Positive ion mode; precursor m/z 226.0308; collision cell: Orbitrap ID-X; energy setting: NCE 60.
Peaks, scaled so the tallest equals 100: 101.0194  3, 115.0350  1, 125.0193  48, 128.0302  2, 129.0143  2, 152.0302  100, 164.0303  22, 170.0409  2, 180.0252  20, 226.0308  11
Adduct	[M+H]+
Neutral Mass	225.0237
Precursor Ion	C10H6F2NO3+
Fragments	180.0252 C9H4F2NO+; 164.0303 C9H4F2N+; 152.0302 C8H4F2N+
Neutral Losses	CH2O2 (formic acid (or H2O + CO)) to 180.0252
Formula	C10H5F2NO3
Rdbe	8
Groups	carboxylic acid; benzene ring; pyridine; aryl fluoride
Smiles	O=C(O)c1c[nH]c2cc(F)c(F)cc2c1=O
Name	6,7-difluoro-4-oxo-1,4-dihydroquinoline-3-carboxylic acid
